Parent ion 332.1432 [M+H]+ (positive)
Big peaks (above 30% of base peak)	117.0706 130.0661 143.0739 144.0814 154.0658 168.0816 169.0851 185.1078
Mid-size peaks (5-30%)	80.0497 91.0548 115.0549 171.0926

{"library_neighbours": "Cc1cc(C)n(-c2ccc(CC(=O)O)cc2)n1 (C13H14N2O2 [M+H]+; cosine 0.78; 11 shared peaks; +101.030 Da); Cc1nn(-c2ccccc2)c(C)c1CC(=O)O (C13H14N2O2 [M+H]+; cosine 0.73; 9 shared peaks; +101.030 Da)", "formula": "C17H21N3O2S", "fragments": "185.1078 C12H13N2+, 171.0926 C11H11N2+, 168.0816 C12H10N+, 154.0658 C11H8N+, 91.0548 C7H7+, 80.0497 C5H6N+", "groups": "amide; benzene ring; pyrazole", "smiles": "Cc1cc(C)n(-c2ccc(CS(=O)CC(=O)NC3CC3)cc2)n1", "instrument": "Bruker timsTOF Pro 2", "collision_energy": "60 eV", "ccs": "170.2"}
